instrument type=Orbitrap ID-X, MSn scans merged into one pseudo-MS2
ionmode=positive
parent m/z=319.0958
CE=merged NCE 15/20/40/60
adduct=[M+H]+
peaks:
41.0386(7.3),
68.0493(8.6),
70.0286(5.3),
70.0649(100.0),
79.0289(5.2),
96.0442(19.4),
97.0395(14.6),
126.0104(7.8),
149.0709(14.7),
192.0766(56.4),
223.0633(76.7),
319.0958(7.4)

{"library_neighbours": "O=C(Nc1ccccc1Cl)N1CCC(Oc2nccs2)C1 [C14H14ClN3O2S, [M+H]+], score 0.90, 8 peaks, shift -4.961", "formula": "C15H15ClN4O2", "fragments": "223.0633 C11H12ClN2O+, 192.0766 C9H10N3O2+, 149.0709 C8H9N2O+, 96.0442 C5H6NO+, 70.0649 C4H8N+", "diagnostic_ions": "70.0649 = pyrrolinium (proline/pyrrolidine immonium)", "smiles": "O=C(Nc1ccc(Cl)cc1)N1CCC(Oc2ccncn2)C1", "name": "N-(4-chlorophenyl)-3-(pyrimidin-4-yloxy)pyrrolidine-1-carboxamide"}
